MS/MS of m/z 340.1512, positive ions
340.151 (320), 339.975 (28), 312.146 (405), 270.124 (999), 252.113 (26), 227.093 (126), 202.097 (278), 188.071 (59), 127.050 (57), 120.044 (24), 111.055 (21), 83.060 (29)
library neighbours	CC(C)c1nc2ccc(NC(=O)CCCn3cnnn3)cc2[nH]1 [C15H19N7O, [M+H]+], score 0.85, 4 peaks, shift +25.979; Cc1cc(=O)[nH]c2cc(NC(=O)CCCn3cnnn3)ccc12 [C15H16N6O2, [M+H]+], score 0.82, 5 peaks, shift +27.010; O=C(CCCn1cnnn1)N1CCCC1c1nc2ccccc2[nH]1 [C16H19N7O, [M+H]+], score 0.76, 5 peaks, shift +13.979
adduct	[M+H]+
formula	C16H17N7O2
fragments	270.124 C15H16N3O2+, 202.097 C11H12N3O+, 188.071 C11H10NO2+
smiles	Cn1ccnc1C(=O)c1cccc(NC(=O)CCCn2cnnn2)c1
instrument	Orbitrap ID-X
collision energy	NCE 20%
